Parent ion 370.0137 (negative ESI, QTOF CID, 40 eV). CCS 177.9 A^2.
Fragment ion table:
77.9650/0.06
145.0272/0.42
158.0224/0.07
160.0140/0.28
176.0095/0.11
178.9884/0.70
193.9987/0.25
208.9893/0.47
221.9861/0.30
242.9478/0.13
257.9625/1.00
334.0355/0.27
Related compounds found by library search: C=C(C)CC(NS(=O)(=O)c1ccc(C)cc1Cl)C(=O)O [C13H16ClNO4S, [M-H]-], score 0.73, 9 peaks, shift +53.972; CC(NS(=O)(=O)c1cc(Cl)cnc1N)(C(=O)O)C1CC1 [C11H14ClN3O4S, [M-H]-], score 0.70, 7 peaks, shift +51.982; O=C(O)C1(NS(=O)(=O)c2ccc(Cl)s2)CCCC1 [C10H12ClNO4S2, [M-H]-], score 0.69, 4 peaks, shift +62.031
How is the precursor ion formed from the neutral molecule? [M-H]-
MolecularFormula: C13H13ClF3NO4S
Structure, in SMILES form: FC(F)(F)c1ccc(Cl)c(S(=O)(=O)N2CCC(C(=O)O)CC2)c1
